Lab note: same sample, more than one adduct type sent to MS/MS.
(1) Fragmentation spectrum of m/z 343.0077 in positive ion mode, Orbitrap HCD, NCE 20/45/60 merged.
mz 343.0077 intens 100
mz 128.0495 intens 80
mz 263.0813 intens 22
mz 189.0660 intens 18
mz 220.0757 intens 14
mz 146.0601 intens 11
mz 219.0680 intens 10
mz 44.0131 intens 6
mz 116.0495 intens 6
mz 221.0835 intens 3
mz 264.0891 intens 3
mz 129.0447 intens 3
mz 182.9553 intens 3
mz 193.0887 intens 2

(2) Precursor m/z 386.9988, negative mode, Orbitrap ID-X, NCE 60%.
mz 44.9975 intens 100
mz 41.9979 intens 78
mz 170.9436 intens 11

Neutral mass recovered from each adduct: 342.0004 from 343.0077 as [M+H]+, 342.0006 from 386.9988 as [M+HCOO]-.
Elemental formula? C16H11BrN2O2
Fragment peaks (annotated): from the [M+HCOO]- precursor, 41.9979 CNO-
Structure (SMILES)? NC(=O)c1cc(Oc2ccc(Br)cc2)nc2ccccc12
